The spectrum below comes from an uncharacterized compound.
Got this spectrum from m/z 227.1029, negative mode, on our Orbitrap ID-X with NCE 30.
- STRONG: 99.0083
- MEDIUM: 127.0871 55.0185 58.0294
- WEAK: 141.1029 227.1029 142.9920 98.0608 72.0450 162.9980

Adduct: [M-H]-
Formula: C10H16N2O4
Smiles: CC(=O)N1CCN(C(=O)CCC(=O)O)CC1
